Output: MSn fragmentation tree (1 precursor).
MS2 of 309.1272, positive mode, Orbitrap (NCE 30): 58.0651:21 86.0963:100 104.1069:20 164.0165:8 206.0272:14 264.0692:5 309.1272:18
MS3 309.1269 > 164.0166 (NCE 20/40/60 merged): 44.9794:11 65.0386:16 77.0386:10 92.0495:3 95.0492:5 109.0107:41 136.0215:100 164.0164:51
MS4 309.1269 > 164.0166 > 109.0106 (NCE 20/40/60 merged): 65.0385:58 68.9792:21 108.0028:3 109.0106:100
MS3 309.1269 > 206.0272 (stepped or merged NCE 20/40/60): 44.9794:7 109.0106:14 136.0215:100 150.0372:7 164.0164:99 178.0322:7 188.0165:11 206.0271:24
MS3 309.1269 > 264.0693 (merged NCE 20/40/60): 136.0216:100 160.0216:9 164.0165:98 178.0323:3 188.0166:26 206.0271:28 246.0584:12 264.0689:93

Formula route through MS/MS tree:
C15H21N2O3S+ -(C7H15NO2)-> C8H6NOS+ -(C2HNO)-> C6H5S+
C15H21N2O3S+ -(C5H13NO)-> C10H8NO2S+
C15H21N2O3S+ -(C2H7N)-> C13H14NO3S+
Q: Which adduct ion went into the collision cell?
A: [M+H]+
Q: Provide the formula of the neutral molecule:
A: C15H20N2O3S
Q: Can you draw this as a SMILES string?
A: CN(C)CCCOC(=O)CC1Sc2ccccc2NC1=O
